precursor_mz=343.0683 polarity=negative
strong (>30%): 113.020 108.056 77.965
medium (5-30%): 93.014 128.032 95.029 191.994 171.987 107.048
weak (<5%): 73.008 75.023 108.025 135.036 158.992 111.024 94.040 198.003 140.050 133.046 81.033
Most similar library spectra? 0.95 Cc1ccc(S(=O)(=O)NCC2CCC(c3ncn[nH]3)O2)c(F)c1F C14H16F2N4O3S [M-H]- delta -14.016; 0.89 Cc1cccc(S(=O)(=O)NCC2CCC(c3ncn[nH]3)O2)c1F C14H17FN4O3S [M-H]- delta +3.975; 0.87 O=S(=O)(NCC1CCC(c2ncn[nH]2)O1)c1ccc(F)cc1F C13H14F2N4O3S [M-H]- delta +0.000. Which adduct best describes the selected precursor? [M-H]-. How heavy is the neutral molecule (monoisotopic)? 344.0755. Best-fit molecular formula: C13H14F2N4O3S. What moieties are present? sulfonamide, benzene ring, aryl fluoride. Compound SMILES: O=S(=O)(NCC1CCC(c2ncn[nH]2)O1)c1cccc(F)c1F. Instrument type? Bruker timsTOF Pro 2. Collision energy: 60 eV. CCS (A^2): 169.3.
